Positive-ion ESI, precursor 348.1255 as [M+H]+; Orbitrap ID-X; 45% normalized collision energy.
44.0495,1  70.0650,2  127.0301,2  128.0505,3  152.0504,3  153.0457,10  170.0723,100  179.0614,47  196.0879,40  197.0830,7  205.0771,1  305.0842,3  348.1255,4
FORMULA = C16H15F2N5O2
FRAGMENTS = 305.0842 C14H11F2N4O2+, 197.0830 C8H10FN4O+, 196.0879 C9H11FN3O+, 179.0614 C9H8FN2O+, 170.0723 C7H9FN3O+, 153.0457 C7H6FN2O+
GROUPS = benzene ring; piperazine; pyrimidine; aryl fluoride
SMILES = Cc1nc(N2CCN(c3nc4ccc(F)cc4o3)CC2)[nH]c(=O)c1F
